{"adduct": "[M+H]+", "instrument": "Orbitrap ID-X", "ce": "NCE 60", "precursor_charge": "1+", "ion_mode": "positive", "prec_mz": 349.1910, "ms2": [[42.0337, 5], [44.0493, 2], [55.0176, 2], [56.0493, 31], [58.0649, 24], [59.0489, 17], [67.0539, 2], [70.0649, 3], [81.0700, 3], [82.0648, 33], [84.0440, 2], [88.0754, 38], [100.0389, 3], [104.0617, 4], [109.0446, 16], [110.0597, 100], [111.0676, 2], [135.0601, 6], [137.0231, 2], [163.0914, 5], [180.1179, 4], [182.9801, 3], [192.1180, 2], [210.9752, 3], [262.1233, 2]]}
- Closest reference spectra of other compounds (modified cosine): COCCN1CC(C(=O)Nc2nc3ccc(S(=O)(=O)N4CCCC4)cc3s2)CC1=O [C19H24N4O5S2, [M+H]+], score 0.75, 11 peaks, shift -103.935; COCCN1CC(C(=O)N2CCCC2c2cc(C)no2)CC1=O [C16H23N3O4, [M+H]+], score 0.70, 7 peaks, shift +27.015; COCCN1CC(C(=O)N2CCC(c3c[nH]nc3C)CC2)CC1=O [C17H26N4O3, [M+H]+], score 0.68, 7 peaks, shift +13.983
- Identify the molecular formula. C19H25FN2O3
- What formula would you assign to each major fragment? 110.0597 C6H8NO+, 88.0754 C4H10NO+, 82.0648 C5H8N+
- Annotated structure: COCCN1CC(C(=O)N2CCCC2Cc2cccc(F)c2)CC1=O
